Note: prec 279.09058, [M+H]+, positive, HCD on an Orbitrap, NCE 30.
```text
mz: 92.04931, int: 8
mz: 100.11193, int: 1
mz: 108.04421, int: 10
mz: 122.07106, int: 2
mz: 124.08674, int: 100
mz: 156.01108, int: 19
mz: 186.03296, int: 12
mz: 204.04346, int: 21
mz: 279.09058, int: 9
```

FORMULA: C12H14N4O2S
FRAGMENTS: 186.03296 C6H8N3O2S+, 156.01108 C6H6NO2S+, 124.08674 C6H10N3+, 92.04931 C6H6N+
GROUPS: aniline nitrogen; sulfonamide; benzene ring; pyrimidine
NAME: Sulfisomidine
SMILES: Cc1cc(NS(=O)(=O)c2ccc(N)cc2)nc(C)n1
